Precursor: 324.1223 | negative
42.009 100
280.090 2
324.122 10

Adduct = [M-H]-
Formula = C14H20ClN5O2
Smiles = CCCCn1nnnc1NCc1cc(Cl)c(OC)c(OC)c1
Instrument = Orbitrap ID-X
Collision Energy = NCE 20%
